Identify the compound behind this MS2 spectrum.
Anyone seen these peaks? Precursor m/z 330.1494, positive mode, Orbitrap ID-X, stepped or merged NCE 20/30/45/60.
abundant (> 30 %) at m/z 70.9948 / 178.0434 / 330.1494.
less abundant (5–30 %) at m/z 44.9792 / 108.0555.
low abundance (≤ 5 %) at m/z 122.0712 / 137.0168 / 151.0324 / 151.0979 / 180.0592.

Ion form [M+H]+; neutral M computed as 330.1494 - 1.0073 = 329.1421.
Candidate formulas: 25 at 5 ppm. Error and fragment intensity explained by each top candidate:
C15H19N7S -0.4 ppm, 100%
C14H23N3O4S +3.6 ppm, 99%
C12H20FN7OS -3.9 ppm, 100%
C14H23F4NOS -4.6 ppm, 82%
Tie-break: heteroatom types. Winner C15H19N7S (-0.4 ppm, RDBE 10); runner-up C12H20FN7OS needs more element kinds.
Candidate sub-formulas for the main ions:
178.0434 C8H8N3S+, loss of C7H12N4
108.0555 C5H6N3+, loss of C10H14N4S
Parts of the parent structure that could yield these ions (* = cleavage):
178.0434 *Cc1csc(-c2ccn(C)n2)n1
Spectrum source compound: Cn1ccc(-c2nc(CN3CCC(c4ncn[nH]4)CC3)cs2)n1, C15H19N7S.
